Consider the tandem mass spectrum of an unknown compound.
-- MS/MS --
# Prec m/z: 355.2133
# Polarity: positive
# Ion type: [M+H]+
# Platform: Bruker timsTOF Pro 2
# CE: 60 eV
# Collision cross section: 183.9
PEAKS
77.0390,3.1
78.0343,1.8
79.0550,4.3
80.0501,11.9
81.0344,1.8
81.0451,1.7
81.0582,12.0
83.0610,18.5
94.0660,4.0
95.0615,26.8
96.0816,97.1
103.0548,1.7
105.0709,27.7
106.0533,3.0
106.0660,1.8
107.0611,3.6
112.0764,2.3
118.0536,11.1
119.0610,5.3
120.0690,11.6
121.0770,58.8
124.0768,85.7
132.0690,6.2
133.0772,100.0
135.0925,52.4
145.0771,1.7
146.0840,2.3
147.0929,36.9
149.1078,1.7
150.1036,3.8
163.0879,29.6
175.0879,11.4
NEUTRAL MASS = 354.2056
PRECURSOR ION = C20H27N4O2+
FRAGMENTS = 133.0772 C8H9N2+; 124.0768 C7H10NO+; 96.0816 C6H10N+
FORMULA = C20H26N4O2
RDBE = 10
GROUPS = amide; lactam; benzene ring; imidazole
SMILES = Cc1ccccc1CC(=O)NCC1CCC(=O)N(C)C1c1nccn1C
